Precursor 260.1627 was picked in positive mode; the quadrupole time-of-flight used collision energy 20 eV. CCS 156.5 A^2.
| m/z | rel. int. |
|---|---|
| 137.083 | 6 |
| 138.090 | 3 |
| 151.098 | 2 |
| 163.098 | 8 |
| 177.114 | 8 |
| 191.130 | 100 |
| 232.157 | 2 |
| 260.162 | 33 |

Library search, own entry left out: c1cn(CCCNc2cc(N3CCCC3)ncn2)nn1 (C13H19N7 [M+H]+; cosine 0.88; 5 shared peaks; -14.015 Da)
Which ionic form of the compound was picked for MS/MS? [M+H]+
Exact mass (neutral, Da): 259.1545
Neutral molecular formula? C12H17N7
Which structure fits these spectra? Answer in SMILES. CNc1cc(N2CCCC(n3ccnn3)C2)ncn1
